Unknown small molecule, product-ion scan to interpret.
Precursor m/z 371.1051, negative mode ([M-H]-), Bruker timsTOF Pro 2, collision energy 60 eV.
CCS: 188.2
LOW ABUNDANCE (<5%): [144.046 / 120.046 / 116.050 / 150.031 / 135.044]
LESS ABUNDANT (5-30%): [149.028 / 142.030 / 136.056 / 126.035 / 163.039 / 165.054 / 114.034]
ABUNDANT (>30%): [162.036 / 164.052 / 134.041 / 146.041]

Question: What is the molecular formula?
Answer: C19H17FN2O5
Question: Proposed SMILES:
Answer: COc1ccc(CNC(=O)C2CC(=O)Nc3cc(F)ccc32)cc1C(=O)O
